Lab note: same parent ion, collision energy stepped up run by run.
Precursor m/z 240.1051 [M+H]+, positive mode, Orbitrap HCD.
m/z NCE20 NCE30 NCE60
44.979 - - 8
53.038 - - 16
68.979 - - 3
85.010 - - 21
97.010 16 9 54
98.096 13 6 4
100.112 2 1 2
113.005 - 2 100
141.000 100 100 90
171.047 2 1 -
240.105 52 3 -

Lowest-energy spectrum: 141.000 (C6H5O2S+) on top. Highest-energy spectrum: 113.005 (C5H5OS+) on top.
1. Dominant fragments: 141.000 C6H5O2S+; 113.005 C5H5OS+; 98.096 C6H12N+; 97.010 C5H5S+; 85.010 C4H5S+; 53.038 C4H5+
2. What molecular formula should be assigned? C12H17NO2S
3. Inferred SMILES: s1c(CN2CCCCC2C)ccc1C(=O)O
